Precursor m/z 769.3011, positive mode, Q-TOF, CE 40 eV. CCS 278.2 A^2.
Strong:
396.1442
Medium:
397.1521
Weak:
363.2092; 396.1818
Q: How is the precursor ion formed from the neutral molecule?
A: [2M+Na]+
Q: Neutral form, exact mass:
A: 373.1557
Q: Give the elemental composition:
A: C20H24ClN3O2
Q: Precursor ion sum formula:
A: C40H48Cl2N6NaO4+
